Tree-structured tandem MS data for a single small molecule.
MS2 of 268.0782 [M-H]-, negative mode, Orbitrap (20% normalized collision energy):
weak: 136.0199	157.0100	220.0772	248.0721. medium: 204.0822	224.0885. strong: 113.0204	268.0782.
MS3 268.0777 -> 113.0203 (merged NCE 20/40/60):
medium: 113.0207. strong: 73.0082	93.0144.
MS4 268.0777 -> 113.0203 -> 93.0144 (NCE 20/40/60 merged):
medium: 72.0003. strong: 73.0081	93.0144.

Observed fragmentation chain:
C13H12F2NO3- -(C7H9NO3)-> C6H3F2- -(FH)-> C6H2F-
Question: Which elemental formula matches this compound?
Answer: C13H13F2NO3
Question: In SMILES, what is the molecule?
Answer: O=C(NC1(C(=O)O)CCCC1)c1cc(F)ccc1F
